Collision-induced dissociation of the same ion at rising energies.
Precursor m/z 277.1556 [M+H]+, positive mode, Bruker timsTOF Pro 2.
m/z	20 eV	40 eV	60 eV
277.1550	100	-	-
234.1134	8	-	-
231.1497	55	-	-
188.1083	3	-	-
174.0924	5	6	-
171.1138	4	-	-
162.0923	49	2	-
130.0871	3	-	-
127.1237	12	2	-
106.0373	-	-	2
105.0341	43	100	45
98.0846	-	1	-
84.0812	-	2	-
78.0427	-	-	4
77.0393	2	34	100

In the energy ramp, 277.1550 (C15H21N2O3+) starts as the base peak and 77.0393 (C6H5+) ends as it.
Label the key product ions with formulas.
231.1497 C14H19N2O+; 162.0923 C10H12NO+; 127.1237 C7H15N2+; 105.0341 C7H5O+; 77.0393 C6H5+
What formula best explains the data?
C15H20N2O3
Compound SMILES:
c1(C(=O)N2CCCN(C(C)C(=O)O)CC2)ccccc1
Compound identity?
2-(4-benzoyl-1,4-diazepan-1-yl)propanoic acid
